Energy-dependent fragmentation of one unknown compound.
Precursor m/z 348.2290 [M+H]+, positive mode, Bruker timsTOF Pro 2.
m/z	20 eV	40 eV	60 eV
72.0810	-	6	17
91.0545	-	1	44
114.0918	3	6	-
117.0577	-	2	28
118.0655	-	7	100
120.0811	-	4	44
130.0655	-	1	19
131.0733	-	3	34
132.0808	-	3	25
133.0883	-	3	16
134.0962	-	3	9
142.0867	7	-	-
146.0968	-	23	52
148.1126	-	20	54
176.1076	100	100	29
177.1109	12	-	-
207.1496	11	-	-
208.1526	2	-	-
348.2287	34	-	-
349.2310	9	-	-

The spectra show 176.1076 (C11H14NO+) as the strongest signal at low energy, with 118.0655 (C8H8N+) taking its place at high energy.
1. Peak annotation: 207.1496 C12H19N2O+; 176.1076 C11H14NO+; 148.1126 C10H14N+; 146.0968 C10H12N+; 133.0883 C9H11N+; 132.0808 C9H10N+; 131.0733 C9H9N+; 130.0655 C9H8N+
2. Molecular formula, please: C19H29N3O3
3. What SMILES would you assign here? CC(=O)NC(C(=O)N(C)Cc1ccccc1N1CCOCC1)C(C)C
